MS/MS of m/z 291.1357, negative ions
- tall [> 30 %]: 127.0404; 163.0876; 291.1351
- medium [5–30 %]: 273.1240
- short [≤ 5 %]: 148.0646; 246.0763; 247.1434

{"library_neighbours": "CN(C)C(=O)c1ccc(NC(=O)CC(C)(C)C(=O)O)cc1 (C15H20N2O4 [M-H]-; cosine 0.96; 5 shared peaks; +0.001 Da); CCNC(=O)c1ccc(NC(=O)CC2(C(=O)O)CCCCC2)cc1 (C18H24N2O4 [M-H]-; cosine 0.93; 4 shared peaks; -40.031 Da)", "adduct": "[M-H]-", "candidate_formulas": "C15H20N2O4 (+2.3 ppm), C9H21N6O3P (+5.8 ppm), C16H21FN2S (+6.9 ppm); 23 CHNOPSFCl formulas within 10 ppm", "formula": "C15H20N2O4", "precursor_ion": "C15H19N2O4-", "groups": "carboxylic acid, amide, benzene ring", "smiles": "CN(C)C(=O)c1ccccc1NC(=O)CC(C)(C)C(=O)O", "instrument": "Bruker timsTOF Pro 2", "collision_energy": "20 eV", "ccs": "166.2"}
